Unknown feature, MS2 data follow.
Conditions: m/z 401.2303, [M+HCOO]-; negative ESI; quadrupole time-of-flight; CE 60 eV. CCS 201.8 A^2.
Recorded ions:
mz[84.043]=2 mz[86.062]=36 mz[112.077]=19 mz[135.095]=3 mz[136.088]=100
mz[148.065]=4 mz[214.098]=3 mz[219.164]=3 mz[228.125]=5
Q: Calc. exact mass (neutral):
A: 356.2325
Q: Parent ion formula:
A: C20H29N6O3-
Q: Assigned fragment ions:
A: 228.125 C12H14N5-, 214.098 C12H12N3O-, 136.088 C7H10N3-, 112.077 C6H10NO-, 86.062 C4H8NO-
Q: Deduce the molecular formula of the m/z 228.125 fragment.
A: C12H14N5-
Q: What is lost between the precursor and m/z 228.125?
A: C8H15NO3
Q: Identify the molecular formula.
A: C19H28N6O
Q: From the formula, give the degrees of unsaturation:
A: 9
Q: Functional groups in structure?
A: lactam; pyrazole; pyrimidine
Q: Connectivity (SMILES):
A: CCc1nc(C)cc(NCC2CCC(=O)N(CC)C2c2cnn(C)c2)n1
Q: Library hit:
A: (5R,6S)-1-ethyl-5-{[(2-ethyl-6-methylpyrimidin-4-yl)amino]methyl}-6-(1-methyl-1H-pyrazol-4-yl)piperidin-2-one
